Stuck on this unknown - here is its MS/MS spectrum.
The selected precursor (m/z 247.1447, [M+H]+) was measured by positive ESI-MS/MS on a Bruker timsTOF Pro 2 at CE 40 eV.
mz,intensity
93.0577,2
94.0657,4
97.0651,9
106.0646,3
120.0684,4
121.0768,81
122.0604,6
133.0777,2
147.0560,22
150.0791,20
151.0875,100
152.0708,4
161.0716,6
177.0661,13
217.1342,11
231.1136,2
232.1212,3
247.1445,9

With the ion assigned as [M+H]+, the free molecule has mass 247.1447 - 1.0073 = 246.1374.
Of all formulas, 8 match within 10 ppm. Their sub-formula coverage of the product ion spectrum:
C7H18N8S -0.4 ppm, 39%
C14H18N2O2 +2.4 ppm, 98%
C9H19ClN6 +5.9 ppm, 63%
C7H15FN8O +8.7 ppm, 90%
Top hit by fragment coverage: C14H18N2O2 [+2.4 ppm, RDBE 7]
Peak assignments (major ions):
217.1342 C13H17N2O+, loss of formaldehyde (CH2O)
177.0661 C9H9N2O2+, loss of C5H10
151.0875 C8H11N2O+, loss of C6H8O
150.0791 C8H10N2O+, loss of C6H9O
147.0560 C8H7N2O+, loss of C6H12O
121.0768 C7H9N2+, loss of C7H10O2
97.0651 C6H9O+, loss of C8H10N2O
The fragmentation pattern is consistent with C1(C(=O)Nc2cnc3c(c2)COCC3)CC1(C)C, formula C14H18N2O2.
